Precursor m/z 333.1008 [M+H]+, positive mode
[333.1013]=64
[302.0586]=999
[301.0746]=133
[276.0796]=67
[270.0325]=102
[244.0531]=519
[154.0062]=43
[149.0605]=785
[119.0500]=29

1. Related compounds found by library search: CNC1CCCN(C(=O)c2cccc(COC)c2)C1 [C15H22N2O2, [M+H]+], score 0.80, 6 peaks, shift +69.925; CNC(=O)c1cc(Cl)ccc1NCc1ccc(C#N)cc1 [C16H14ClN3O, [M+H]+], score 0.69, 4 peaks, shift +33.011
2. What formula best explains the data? C17H17ClN2O3
3. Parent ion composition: C17H18ClN2O3+
4. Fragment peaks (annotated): 302.0586 C16H13ClNO3+; 301.0746 C16H14ClN2O2+; 276.0796 C15H15ClNO2+; 270.0325 C15H9ClNO2+; 244.0531 C14H11ClNO+; 154.0062 C7H5ClNO+; 149.0605 C9H9O2+
5. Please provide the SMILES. CNC(=O)c1cc(Cl)ccc1NCc1cccc(C(=O)OC)c1
6. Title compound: methyl 3-({[4-chloro-2-(methylcarbamoyl)phenyl]amino}methyl)benzoate
7. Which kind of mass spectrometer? Bruker timsTOF Pro 2
8. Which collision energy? 20 eV
9. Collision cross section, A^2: 175.3
